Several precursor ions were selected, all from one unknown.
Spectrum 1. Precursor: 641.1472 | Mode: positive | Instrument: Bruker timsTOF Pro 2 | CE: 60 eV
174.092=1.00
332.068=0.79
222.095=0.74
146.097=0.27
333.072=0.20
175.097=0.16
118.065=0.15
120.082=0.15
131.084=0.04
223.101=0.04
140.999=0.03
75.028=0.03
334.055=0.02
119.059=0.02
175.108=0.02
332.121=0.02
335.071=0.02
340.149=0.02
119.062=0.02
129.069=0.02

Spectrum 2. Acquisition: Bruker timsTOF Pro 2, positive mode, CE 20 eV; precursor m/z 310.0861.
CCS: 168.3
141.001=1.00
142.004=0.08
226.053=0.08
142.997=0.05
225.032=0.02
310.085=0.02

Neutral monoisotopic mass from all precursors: 309.0790 from 641.1472 as [2M+Na]+, 309.0788 from 310.0861 as [M+H]+.
What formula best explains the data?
C13H15N3O4S
Formula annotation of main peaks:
from the [2M+Na]+ precursor, 332.068 C13H15N3NaO4S+; 140.999 C6H5O2S+
Title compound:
4-(4-methoxythiophene-2-carbonyl)-3-(5-methyl-1,3,4-oxadiazol-2-yl)morpholine
Connectivity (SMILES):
COc1csc(C(=O)N2CCOCC2c2nnc(C)o2)c1
